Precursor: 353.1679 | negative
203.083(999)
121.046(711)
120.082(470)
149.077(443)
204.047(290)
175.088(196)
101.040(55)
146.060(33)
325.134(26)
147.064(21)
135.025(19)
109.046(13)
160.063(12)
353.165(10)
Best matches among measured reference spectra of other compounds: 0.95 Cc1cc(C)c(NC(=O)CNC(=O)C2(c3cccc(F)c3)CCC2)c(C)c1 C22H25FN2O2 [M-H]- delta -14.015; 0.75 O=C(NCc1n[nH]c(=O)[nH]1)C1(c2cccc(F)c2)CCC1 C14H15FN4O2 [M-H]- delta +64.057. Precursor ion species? [M-H]-. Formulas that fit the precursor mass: C22H27O2P (+0.9 ppm), C18H24F2N2O3 (-0.9 ppm), C21H23FN2O2 (+2.3 ppm), C14H28FN2O5P (+9.0 ppm), C11H27FN8S2 (-9.1 ppm); 50 CHNOPSFCl formulas within 10 ppm. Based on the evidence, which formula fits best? C21H23FN2O2. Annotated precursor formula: C21H22FN2O2-. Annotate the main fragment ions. 204.047 C11H7FNO2-, 203.083 C11H11N2O2-, 149.077 C10H10F-, 121.046 C8H6F-, 120.082 C8H10N-. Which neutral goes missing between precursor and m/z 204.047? C10H15N. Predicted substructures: amide; benzene ring; aryl fluoride. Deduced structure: Cc1cccc(C)c1NC(=O)CNC(=O)C1(c2cccc(F)c2)CCC1. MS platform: Bruker timsTOF Pro 2. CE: 40 eV. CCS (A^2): 189.3.
